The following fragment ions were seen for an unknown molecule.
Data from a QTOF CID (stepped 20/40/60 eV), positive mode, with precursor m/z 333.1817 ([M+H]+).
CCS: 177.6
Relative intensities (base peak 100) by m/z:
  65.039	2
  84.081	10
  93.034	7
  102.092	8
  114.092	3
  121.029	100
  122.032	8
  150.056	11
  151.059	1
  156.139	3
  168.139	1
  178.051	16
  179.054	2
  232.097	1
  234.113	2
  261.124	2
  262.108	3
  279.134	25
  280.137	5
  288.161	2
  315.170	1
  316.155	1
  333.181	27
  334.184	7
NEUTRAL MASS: 332.1736
PRECURSOR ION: C18H25N2O4+
FORMULA: C18H24N2O4
RDBE: 8
SMILES: NC(=O)COc1ccccc1C(=O)N1CCCC(OCC2CC2)C1
